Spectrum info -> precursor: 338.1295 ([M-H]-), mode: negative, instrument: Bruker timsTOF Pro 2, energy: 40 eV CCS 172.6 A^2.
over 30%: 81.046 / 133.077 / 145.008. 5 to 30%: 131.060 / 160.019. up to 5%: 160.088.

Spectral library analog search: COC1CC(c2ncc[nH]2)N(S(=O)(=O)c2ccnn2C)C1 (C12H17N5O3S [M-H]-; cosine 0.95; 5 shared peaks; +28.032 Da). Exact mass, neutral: 339.1365. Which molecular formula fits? C14H21N5O3S. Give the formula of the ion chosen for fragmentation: C14H20N5O3S-. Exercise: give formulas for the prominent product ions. 160.019 C4H6N3O2S-, 145.008 C4H5N2O2S-, 133.077 C8H9N2-, 131.060 C8H7N2-, 81.046 C4H5N2-. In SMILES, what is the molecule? COC1CC(c2nc(C)c(C)[nH]2)N(S(=O)(=O)c2cn(C)cn2)C1.
